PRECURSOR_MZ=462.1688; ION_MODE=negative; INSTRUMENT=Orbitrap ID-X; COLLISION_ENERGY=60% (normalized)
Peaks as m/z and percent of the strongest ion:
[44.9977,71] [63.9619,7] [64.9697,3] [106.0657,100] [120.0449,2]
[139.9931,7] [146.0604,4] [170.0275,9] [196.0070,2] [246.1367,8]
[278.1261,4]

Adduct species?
[M+HCOO]-
What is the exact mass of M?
417.1722
Q: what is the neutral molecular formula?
C21H27N3O4S
Note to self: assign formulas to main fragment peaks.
170.0275 C7H8NO2S-, 146.0604 C9H8NO-, 106.0657 C7H8N-, 64.9697 HO2S-, 63.9619 O2S-
SMILES:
CC1CN(CCNC(=O)c2cccc(S(=O)(=O)N(C)c3ccccc3)c2)CCO1
